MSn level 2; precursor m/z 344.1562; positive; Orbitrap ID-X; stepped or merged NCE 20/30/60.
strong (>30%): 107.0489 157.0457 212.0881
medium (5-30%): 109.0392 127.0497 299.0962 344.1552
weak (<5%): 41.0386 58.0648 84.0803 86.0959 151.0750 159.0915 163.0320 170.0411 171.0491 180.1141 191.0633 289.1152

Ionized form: [M+H]+. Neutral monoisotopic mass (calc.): 343.1496. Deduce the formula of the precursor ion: C19H20F2N3O+. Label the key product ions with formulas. 212.0881 C11H12F2NO+, 157.0457 C8H7F2O+, 107.0489 C7H7O+. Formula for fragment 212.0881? C11H12F2NO+. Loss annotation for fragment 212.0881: C8H8N2. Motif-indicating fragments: 107.0489 = hydroxybenzyl. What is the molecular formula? C19H19F2N3O. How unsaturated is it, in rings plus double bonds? 11. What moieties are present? tertiary amine, benzene ring, imidazole. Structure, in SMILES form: c1cccc2nc(C)n(C3CN(Cc4ccc(OC(F)F)cc4)C3)c12.
